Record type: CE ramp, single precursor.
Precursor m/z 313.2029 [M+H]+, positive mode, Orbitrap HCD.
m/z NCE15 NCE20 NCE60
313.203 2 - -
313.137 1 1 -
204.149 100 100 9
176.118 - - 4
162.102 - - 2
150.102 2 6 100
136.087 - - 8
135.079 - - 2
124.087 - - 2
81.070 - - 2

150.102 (C8H12N3+) becomes the base peak at high energy, while 204.149 (C12H18N3+) holds that role at low energy.
Predicted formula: C18H24N4O
Please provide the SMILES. CCc1cnc(N2CCCC(COc3ccnc(C)c3)C2)nc1
